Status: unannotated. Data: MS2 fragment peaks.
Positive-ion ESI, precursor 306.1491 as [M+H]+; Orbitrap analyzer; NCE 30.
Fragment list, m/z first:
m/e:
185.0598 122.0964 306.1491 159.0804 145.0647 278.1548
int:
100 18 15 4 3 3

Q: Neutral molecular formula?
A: C20H19NO2
Q: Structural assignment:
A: Cc1ccc(C)c(NC(=O)C2=Cc3ccc(C)cc3OC=C2)c1
